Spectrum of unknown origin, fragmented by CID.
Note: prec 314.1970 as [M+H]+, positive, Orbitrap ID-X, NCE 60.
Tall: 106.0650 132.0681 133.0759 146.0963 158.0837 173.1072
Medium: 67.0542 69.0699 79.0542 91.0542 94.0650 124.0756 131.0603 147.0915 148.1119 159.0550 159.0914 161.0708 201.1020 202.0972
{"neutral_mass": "313.1903", "precursor_ion": "C17H24N5O+", "fragments": "94.0650 C6H8N+; 91.0542 C7H7+; 79.0542 C6H7+; 69.0699 C5H9+; 67.0542 C5H7+", "diagnostic_ions": "91.0542 = benzyl/tropylium", "formula": "C17H23N5O", "rdbe": "9", "groups": "amide; benzene ring", "name": "5-amino-N-cyclopentyl-1-(4-isopropylphenyl)-1H-1,2,3-triazole-4-carboxamide", "smiles": "CC(C)c1ccc(-n2nnc(C(=O)NC3CCCC3)c2N)cc1"}
